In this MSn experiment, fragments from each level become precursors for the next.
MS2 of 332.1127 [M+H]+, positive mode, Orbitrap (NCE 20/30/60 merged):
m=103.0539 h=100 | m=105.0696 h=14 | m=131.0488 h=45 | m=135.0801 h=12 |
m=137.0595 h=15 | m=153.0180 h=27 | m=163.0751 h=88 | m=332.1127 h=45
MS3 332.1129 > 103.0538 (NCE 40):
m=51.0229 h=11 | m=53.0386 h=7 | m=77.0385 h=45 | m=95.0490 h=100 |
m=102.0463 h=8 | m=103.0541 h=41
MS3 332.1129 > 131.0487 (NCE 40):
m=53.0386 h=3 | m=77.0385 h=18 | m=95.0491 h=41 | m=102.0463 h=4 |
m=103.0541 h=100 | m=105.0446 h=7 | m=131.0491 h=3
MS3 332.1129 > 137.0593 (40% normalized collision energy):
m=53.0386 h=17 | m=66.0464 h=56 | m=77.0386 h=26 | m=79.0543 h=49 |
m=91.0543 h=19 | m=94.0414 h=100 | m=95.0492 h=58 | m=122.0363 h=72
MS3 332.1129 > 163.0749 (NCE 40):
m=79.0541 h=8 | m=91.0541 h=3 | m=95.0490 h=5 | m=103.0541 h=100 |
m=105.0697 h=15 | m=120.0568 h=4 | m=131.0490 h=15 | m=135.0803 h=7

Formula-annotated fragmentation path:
C17H18NO6+ -(C9H11NO6)-> C8H7+
C17H18NO6+ -(C8H11NO5)-> C9H7O+
C17H18NO6+ -(C9H9NO4)-> C8H9O2+
C17H18NO6+ -(C7H7NO4)-> C10H11O2+
- Which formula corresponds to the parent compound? C17H17NO6
- Assigned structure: COc1cccc2c1OCC(NC(=O)c1cc(C)c(C(=O)O)o1)C2
